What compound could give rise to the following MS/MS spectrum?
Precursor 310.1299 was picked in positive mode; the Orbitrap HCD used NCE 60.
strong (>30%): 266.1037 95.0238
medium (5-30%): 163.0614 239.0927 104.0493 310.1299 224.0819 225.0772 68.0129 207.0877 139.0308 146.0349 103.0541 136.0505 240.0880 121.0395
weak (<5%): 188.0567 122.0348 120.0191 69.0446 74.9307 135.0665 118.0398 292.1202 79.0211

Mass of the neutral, [M+H]+ basis: 310.1299 - 1.0073 = 309.1226 Da
Tolerance 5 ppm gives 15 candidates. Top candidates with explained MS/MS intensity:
C16H15N5O2 +0.2 ppm, 96%
C8H17ClFN9O -0.8 ppm, 73%
C11H16ClN9 +2.9 ppm, 68%
C13H16FN5O3 -3.5 ppm, 85%
C11H15F4N5O +4.4 ppm, 82%
Given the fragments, C16H15N5O2 is the most plausible formula (+0.2 ppm; RDBE 12).
Which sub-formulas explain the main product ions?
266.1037 C14H12N5O+, loss of C2H4O
240.0880 C12H10N5O+, loss of C4H6O
225.0772 C12H9N4O+, loss of C4H7NO
188.0567 C8H6N5O+, loss of C8H10O
Give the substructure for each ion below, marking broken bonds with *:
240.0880 *N(*)c1ncc2c(=O)nc(-c3ccccc3)[nH]c2n1
225.0772 *c1ncc2c(=O)nc(-c3ccccc3)[nH]c2n1
Solution: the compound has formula C16H15N5O2 and SMILES O=c1nc(-c2ccccc2)[nH]c2nc(N3CCOCC3)ncc12.
